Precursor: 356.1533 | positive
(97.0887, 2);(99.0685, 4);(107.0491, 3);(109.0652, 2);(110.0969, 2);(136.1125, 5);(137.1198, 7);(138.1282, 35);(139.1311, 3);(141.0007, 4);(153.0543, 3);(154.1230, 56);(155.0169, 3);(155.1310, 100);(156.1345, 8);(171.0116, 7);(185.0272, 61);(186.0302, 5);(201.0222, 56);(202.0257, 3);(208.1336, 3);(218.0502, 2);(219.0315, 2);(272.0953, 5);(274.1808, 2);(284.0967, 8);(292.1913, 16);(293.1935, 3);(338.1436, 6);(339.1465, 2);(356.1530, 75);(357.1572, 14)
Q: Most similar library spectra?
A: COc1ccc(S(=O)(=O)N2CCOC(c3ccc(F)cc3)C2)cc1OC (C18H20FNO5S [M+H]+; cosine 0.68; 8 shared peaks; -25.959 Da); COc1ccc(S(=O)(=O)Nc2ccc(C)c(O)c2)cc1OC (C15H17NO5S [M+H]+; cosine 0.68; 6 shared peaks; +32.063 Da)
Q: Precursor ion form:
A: [M+H]+
Q: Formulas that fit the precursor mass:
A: C13H21F4N5S (+1.8 ppm), C17H25NO5S (+1.9 ppm), C12H26ClN5O3S (+4.3 ppm); 55 CHNOPSFCl formulas within 10 ppm
Q: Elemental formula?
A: C17H25NO5S
Q: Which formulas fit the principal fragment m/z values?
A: 201.0222 C8H9O4S+, 185.0272 C8H9O3S+, 155.1310 C9H17NO+, 154.1230 C9H16NO+, 138.1282 C9H16N+
Q: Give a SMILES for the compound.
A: COc1cccc(OC)c1S(=O)(=O)N1CC(C)(C)OC2CCCC21
Q: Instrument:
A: Bruker timsTOF Pro 2
Q: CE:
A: 20 eV
Q: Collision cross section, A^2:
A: 176.3
